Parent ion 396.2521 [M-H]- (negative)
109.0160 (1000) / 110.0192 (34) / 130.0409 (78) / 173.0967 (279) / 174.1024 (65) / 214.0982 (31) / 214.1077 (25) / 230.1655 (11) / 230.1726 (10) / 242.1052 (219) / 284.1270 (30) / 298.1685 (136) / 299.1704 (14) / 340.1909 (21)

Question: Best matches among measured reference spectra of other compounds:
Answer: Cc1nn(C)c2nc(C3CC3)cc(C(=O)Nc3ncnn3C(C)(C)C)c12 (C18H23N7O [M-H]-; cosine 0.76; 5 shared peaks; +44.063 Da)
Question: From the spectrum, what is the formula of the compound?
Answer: C21H31N7O
Question: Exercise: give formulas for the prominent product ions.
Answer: 284.1270 C13H14N7O-; 214.0982 C12H12N3O-; 109.0160 C3HN4O-
Question: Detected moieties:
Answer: amide, pyridine, pyrazole
Question: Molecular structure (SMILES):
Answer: Cc1nn(C(C)(C)C)c2nc(C(C)C)cc(C(=O)Nc3ncnn3C(C)(C)C)c12
Question: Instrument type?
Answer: Bruker timsTOF Pro 2
Question: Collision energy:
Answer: 60 eV
Question: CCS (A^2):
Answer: 208.7
